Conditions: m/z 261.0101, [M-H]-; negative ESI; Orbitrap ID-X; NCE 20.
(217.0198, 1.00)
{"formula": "C7H4F6N2O2", "fragments": "217.0198 C6H3F6N2-", "smiles": "Cn1nc(C(F)(F)F)c(C(=O)O)c1C(F)(F)F"}
